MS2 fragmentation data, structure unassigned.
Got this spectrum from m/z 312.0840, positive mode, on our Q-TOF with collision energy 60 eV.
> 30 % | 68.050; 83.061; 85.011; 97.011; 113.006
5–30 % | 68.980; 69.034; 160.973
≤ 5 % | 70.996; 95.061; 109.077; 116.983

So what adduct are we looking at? [M+H]+
Candidate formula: C13H17N3O2S2
Inferred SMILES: Cc1csc(S(=O)(=O)N2CCC(n3cc(C)cn3)C2)c1
Which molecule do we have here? 4-methyl-1-{1-[(4-methylthiophen-2-yl)sulfonyl]pyrrolidin-3-yl}-1H-pyrazole
